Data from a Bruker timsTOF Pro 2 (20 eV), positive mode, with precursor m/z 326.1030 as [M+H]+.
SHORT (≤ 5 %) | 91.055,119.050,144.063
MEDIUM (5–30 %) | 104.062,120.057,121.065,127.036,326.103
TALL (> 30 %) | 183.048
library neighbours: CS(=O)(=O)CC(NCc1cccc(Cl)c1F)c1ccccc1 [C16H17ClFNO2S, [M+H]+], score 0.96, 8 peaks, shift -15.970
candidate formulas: C9H17F2N7S2 (+0.7 ppm), C10H16F5NO5 (+2.6 ppm), C16H17F2NO2S (+2.8 ppm), C13H15F4NO4 (+6.2 ppm); 60 CHNOPSFCl formulas within 10 ppm
formula: C16H17F2NO2S
fragments: 183.048 C9H11O2S+, 144.063 C7H8F2N+, 127.036 C7H5F2+, 104.062 C8H8+
groups: sulfone, secondary amine, benzene ring, aryl fluoride
smiles: c1cccc(C(CS(C)(=O)=O)NCc2ccc(F)c(F)c2)c1
